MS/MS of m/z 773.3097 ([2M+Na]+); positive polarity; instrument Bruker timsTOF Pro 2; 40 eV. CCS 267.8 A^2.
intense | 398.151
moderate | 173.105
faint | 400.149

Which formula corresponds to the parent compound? C19H25N3O3S
Anyone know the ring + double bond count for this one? 9
Structure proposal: CCc1nc(S(=O)(=O)N2CCOc3c(C)cc(C)cc32)cn1CC1CC1
Which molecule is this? 4-{[1-(cyclopropylmethyl)-2-ethyl-1H-imidazol-4-yl]sulfonyl}-6,8-dimethyl-3,4-dihydro-2H-1,4-benzoxazine
